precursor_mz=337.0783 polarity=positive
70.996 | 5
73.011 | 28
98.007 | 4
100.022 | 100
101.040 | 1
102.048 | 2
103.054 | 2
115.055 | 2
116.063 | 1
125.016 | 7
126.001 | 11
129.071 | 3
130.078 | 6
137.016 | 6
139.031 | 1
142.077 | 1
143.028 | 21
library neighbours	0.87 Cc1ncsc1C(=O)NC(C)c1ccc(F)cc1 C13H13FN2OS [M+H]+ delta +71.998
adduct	[M+H]+
neutral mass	336.0699
formula	C16H17ClN2O2S
diagnostic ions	125.016 = chlorobenzyl
smiles	O=C(NC1(c2ccc(Cl)cc2)CCOCC1)c1scnc1C
instrument	Bruker timsTOF Pro 2
collision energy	60 eV
